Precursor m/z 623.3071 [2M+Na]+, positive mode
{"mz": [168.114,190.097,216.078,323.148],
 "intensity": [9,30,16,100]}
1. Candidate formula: C16H20N4O2
2. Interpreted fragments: 323.148 C16H20N4NaO2+; 168.114 C8H14N3O+
3. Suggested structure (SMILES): c1(C2CC2)cc[nH]c1C(=O)NC1CC(O)C1n1cc(C)cn1
4. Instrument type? Bruker timsTOF Pro 2
5. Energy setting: 60 eV
6. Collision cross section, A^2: 247.0
